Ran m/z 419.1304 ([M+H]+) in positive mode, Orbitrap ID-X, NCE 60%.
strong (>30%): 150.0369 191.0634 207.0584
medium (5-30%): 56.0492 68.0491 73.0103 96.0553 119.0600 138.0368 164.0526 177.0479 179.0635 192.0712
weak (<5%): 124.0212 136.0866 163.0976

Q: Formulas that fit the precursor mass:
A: C20H29Cl2O3P (0.0 ppm), C18H22N6O2S2 (-3.4 ppm), C18H19F5N4S (-4.6 ppm); 112 CHNOPSFCl formulas within 5 ppm
Q: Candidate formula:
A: C18H22N6O2S2
Q: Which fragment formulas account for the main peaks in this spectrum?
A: 207.0584 C10H11N2OS+, 192.0712 C10H12N2S+, 191.0634 C10H11N2S+
Q: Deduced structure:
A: Cc1csc(-c2cc(S(=O)(=O)N3CCN(c4ncccn4)CC3)c(C)n2C)n1
